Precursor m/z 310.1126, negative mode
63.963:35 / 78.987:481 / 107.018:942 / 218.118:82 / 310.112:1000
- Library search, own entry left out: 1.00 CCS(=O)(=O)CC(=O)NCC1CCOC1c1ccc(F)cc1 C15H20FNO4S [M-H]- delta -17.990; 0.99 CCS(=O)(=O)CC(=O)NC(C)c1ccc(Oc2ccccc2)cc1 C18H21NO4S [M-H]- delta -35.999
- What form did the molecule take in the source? [M-H]-
- Which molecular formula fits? C15H21NO4S
- Label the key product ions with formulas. 218.118 C13H16NO2-, 107.018 C3H7O2S-, 78.987 CH3O2S-, 63.963 O2S-
- Best-matching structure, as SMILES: CCS(=O)(=O)CC(=O)NCC1CCOC1c1ccccc1
- Which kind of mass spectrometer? Bruker timsTOF Pro 2
- Collision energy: 20 eV
- Collision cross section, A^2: 174.7
